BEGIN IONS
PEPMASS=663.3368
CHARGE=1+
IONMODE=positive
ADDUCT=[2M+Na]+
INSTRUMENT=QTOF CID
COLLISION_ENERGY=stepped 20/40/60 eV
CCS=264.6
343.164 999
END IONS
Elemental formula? C17H24N2O4
